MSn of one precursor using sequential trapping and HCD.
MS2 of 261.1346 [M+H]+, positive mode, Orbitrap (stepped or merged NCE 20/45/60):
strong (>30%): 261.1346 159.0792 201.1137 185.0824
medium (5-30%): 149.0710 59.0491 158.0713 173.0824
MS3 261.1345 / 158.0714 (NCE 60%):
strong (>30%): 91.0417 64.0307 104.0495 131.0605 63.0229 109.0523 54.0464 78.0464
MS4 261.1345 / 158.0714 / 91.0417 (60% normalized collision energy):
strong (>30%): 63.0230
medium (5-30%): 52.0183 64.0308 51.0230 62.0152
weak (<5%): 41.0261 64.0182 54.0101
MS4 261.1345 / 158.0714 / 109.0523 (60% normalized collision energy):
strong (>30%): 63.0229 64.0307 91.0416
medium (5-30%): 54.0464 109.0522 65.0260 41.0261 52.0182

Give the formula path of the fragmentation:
C13H17N4O2+, minus C4H9NO2 gives C9H8N3+, minus C3H3N2 gives C6H5N+
Which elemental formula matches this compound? C13H16N4O2
Give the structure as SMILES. COC(C)C(=O)NCc1ccnc(-n2ccnc2)c1
